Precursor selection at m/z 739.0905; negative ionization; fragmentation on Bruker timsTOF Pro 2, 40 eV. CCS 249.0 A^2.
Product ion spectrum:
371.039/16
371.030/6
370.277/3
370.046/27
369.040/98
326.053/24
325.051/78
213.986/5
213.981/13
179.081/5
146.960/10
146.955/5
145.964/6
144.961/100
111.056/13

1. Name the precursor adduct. [2M-H]-
2. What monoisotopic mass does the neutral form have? 370.0487
3. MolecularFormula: C16H16Cl2N2O4
4. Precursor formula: C32H31Cl4N4O8-
5. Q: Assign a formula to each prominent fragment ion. 179.081 C9H11N2O2-; 144.961 C6H3Cl2-; 111.056 C5H7N2O-
6. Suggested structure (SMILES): O=C(c1cccc(Cl)c1Cl)N1CCN(C(=O)C2(C(=O)O)CC2)CC1
